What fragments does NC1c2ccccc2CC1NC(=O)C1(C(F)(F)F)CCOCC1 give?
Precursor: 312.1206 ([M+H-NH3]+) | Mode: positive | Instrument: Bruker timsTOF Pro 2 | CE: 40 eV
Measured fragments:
- moderate [5-30%]: 90.9993 [C3HF2O+]	130.0649 [C9H8N+]
- intense [>30%]: 85.0448	103.0355 [C5H5F2+]	105.0516 [C5H7F2+]	115.0355 [C6H5F2+]	123.0411 [C5H6F3+]	131.0741	133.0458 [C6H7F2O+]	137.0213 [C5H4F3O+]	153.0526 [C6H8F3O+]
